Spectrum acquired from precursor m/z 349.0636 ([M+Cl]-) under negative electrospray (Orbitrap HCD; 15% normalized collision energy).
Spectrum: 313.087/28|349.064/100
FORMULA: C14H14N6OS
SMILES: O=C(NCCNc1ccc(-n2cccn2)nn1)c1cccs1
